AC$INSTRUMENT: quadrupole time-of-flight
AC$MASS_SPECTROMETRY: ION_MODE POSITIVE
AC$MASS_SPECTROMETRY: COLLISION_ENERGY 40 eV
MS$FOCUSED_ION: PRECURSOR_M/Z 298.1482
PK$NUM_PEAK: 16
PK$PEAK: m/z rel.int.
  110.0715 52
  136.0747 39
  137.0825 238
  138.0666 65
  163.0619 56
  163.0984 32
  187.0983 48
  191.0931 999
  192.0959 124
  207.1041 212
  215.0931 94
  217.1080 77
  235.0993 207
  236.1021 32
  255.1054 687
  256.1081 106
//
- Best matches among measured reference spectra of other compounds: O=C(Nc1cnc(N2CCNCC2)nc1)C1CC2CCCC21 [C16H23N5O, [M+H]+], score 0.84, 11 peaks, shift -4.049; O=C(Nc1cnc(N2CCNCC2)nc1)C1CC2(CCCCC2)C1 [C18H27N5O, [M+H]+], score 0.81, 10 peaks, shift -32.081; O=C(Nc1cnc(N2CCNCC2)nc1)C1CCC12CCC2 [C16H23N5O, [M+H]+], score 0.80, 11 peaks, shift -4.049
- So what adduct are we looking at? [M+H]+
- Neutral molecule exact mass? 297.1401
- Elemental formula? C13H17F2N5O
- Detected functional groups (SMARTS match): amide, secondary amine, piperazine, pyrimidine
- State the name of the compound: 3,3-difluoro-N-[2-(piperazin-1-yl)pyrimidin-5-yl]cyclobutane-1-carboxamide
- Propose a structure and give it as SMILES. c1(NC(=O)C2CC(F)(F)C2)cnc(N2CCNCC2)nc1
